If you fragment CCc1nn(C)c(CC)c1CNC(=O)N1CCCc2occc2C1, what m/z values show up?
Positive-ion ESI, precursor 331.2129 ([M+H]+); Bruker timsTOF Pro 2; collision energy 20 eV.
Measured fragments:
**abundant** 139.1235 [C8H15N2+] 151.1235 [C9H15N2+] 331.2137 [C18H27N4O2+]
**less abundant** 194.1294 [C10H16N3O+]
**low abundance** 164.0711 [C9H10NO2+]
